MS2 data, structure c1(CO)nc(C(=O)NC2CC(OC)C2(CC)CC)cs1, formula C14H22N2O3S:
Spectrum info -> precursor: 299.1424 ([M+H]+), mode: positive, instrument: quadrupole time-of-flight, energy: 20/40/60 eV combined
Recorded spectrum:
65.0390 3
67.0546 27
71.0494 15
79.0547 9
81.0703 23
83.9905 9
85.0650 4
99.0812 14
107.0860 4
109.1020 100
111.9857 5
114.0015 9
141.0119 4
141.1285 18
141.9967 90
143.9927 4
159.0232 37
171.0235 10
267.1168 11
299.1430 28
